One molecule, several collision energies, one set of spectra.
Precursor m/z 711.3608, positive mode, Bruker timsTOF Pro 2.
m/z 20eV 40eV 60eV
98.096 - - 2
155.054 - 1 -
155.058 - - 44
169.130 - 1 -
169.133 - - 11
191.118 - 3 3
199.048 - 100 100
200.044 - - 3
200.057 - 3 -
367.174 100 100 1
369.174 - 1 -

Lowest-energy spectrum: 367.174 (C18H24N4NaO3+) on top. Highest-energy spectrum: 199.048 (C9H8N2NaO2+) on top.
adduct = [2M+Na]+
formula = C18H24N4O3
smiles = c1cn2cc(C(=O)OC3CCC(NC(=O)NCC)CC3)nc2cc1C
